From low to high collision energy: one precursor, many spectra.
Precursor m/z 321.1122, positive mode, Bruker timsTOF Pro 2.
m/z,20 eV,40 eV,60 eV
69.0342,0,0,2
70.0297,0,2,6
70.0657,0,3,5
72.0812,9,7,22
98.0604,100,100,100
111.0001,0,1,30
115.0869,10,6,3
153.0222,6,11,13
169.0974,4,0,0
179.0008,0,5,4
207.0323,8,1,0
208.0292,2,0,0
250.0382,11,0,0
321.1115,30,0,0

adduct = [M+H]+
fragments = 250.0382 C11H9ClN3O2+; 153.0222 C7H6ClN2+; 111.0001 C6H4Cl+; 98.0604 C5H8NO+; 72.0812 C4H10N+
formula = C15H17ClN4O2
smiles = c1ccc(-c2noc(CCNC(=O)N3CCCC3)n2)cc1Cl
